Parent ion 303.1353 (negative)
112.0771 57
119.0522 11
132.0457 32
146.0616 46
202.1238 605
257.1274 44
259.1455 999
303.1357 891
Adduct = [M-H]-
Neutral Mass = 304.1423
Candidate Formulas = C16H20N2O4 (+0.9 ppm), C11H21ClN6O2 (+3.7 ppm), C14H17FN6O (-7.3 ppm), C14H19F3N2O2 (+8.9 ppm); 29 CHNOPSFCl formulas within 10 ppm
Formula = C16H20N2O4
Fragments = 259.1455 C15H19N2O2-, 202.1238 C13H16NO-, 146.0616 C9H8NO-, 132.0457 C8H6NO-, 112.0771 C6H10NO-
Groups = carboxylic acid, amide, benzene ring
Name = 2-({4-[(cyclopentylformamido)methyl]phenyl}formamido)acetic acid
Smiles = O=C(O)CNC(=O)c1ccc(CNC(=O)C2CCCC2)cc1
Instrument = Bruker timsTOF Pro 2
Collision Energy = 20 eV
Ccs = 192.8
